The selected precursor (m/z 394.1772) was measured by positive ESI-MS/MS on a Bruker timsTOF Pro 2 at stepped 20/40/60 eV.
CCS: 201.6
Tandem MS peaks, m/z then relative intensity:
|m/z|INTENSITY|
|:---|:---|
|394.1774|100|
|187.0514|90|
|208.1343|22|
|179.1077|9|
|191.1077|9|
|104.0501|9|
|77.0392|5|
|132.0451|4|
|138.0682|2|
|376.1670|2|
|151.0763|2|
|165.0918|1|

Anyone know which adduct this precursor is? [M+H]+. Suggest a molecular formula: C22H23N3O4. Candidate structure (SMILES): COc1cc(OC)cc(C2CCN(C(=O)c3nn(-c4ccccc4)cc3O)C2)c1.
